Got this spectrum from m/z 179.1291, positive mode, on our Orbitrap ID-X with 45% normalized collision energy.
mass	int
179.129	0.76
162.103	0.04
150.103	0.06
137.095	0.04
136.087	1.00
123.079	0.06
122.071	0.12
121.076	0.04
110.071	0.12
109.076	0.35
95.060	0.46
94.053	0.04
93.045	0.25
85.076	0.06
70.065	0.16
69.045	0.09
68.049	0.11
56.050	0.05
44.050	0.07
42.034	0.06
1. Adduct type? [M+H]+
2. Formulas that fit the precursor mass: C9H14N4 (-0.1 ppm)
3. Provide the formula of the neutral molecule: C9H14N4
4. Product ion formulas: 136.087 C7H10N3+, 122.071 C6H8N3+, 95.060 C5H7N2+, 93.045 C5H5N2+, 70.065 C4H8N+
5. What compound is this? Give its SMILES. n1ccc(N2CCNCC2)nc1C
